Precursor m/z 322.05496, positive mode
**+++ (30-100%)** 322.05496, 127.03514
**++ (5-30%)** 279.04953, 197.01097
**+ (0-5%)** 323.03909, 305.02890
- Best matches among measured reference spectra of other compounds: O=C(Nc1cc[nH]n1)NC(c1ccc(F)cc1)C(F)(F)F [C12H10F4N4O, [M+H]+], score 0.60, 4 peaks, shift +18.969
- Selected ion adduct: [M+H]+
- Which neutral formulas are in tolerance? C13H6F3N5O2 (+1.0 ppm), C15H10ClF2N3O (-1.1 ppm), C10H8ClN9O2 (-3.9 ppm); 36 CHNOPSFCl formulas within 5 ppm
- Elemental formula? C15H10ClF2N3O
- Precursor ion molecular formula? C15H11ClF2N3O+
- Which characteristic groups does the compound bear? amide; benzene ring; pyridine; imidazole; aryl fluoride; aryl chloride
- Structure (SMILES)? c1(Cl)ccc2nc(C(=O)NCc3ccc(F)cc3F)cn2c1
- Annotated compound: 6-CHLORO-N-[(2,4-DIFLUOROPHENYL)METHYL]IMIDAZO[1,2-A]PYRIDINE-2-CARBOXAMIDE
- MS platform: Orbitrap ID-X
- Which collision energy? NCE 20
